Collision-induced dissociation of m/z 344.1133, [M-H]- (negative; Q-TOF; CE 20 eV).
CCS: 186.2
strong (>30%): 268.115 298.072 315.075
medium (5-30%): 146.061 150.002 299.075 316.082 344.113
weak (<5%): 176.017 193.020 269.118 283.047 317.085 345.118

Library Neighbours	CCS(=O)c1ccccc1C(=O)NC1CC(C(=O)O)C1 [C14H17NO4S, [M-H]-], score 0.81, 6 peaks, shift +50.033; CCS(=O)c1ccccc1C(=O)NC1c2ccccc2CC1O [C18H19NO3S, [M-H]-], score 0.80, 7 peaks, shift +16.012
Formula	C19H20FNO2S
Smiles	CCS(=O)c1ccccc1C(=O)NC1CC(c2ccc(F)cc2)C1
Name	2-(ethanesulfinyl)-N-[(1r,3r)-3-(4-fluorophenyl)cyclobutyl]benzamide
